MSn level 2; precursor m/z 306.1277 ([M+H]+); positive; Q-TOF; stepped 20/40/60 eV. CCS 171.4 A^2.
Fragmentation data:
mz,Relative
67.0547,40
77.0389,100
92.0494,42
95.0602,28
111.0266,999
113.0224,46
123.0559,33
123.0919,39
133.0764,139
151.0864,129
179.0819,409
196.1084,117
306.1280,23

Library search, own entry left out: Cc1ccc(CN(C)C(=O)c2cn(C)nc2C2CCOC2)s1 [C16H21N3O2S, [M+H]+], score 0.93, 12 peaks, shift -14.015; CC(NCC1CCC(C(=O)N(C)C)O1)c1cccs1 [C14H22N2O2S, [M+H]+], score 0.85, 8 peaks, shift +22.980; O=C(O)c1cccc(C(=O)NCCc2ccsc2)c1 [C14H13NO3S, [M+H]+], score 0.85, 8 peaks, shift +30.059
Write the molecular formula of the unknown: C15H19N3O2S
Give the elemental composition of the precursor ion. C15H20N3O2S+
Assign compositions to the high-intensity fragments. 196.1084 C9H14N3O2+; 179.0819 C9H11N2O2+; 151.0864 C8H11N2O+; 133.0764 C8H9N2+; 111.0266 C6H7S+
Can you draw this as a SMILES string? CC(NC(=O)c1cn(C)nc1C1CCOC1)c1cccs1
Any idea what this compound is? 1-methyl-3-(oxolan-3-yl)-N-[1-(thiophen-2-yl)ethyl]-1H-pyrazole-4-carboxamide
